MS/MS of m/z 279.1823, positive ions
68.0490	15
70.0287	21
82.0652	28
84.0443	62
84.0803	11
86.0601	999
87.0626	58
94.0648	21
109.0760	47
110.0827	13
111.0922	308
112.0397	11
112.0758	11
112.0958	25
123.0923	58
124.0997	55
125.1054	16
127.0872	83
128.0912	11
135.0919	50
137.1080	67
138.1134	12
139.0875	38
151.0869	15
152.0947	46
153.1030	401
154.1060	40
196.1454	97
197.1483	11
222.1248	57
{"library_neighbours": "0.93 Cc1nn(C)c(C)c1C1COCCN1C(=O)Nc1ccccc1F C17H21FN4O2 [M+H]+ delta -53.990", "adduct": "[M+H]+", "candidate_formulas": "C11H23FN4O3 (-1.4 ppm), C14H22N4O2 (+2.7 ppm), C12H27N2O3P (-3.3 ppm), C9H23ClN8 (+5.8 ppm); 8 CHNOPSFCl formulas within 10 ppm", "formula": "C14H22N4O2", "precursor_ion": "C14H23N4O2+", "rdbe": "6", "smiles": "Cc1nn(C)c(C)c1C1COCCN1C(=O)NC1CC1", "name": "N-cyclopropyl-3-(1,3,5-trimethyl-1H-pyrazol-4-yl)morpholine-4-carboxamide", "instrument": "Bruker timsTOF Pro 2", "collision_energy": "40 eV", "ccs": "166.5"}
